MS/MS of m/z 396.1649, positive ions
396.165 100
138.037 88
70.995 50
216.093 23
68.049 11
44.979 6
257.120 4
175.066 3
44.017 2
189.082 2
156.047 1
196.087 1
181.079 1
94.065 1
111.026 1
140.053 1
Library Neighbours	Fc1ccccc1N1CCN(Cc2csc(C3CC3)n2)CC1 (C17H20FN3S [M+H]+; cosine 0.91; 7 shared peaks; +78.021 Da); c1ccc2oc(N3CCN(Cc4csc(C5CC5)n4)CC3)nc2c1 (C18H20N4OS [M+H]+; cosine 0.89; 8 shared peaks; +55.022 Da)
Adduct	[M+H]+
Formula	C21H22FN5S
Fragments	257.120 C14H14FN4+, 216.093 C12H11FN3+, 138.037 C7H8NS+, 68.049 C4H6N+
Groups	tertiary amine, benzene ring, piperazine, thiazole, pyrimidine, aryl fluoride
Smiles	C1CC1c1nc(CN2CCN(c3ncnc(-c4ccccc4)c3F)CC2)cs1
Instrument	Orbitrap ID-X
Collision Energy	stepped or merged NCE 20/30/45/60
